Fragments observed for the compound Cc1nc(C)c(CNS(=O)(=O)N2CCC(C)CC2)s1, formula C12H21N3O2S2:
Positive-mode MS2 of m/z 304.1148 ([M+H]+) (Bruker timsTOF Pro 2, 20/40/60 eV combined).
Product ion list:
mass = [67.042, 70.996, 98.007, 100.022, 100.113, 112.022, 113.030, 114.037, 126.038, 127.045, 139.033, 141.048, 205.010, 304.115]
int = [2, 2, 6, 7, 31, 2, 7, 2, 4, 14, 3, 14, 100, 32]
annotation = ["C4H5N+", "", "C4H4NS+", "C4H6NS+", "C6H14N+", "C5H6NS+", "C5H7NS+", "C5H8NS+", "C6H8NS+", "C6H9NS+", "C6H7N2S+", "C6H9N2S+", "C6H9N2O2S2+", "C12H22N3O2S2+"]
Collision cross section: 171.8
